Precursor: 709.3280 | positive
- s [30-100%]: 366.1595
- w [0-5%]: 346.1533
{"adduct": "[2M+Na]+", "neutral_mass": "343.1696", "formula": "C19H22FN3O2", "precursor_ion": "C38H44F2N6NaO4+", "rdbe": "10", "instrument": "Bruker timsTOF Pro 2", "collision_energy": "40 eV", "ccs": "257.3"}
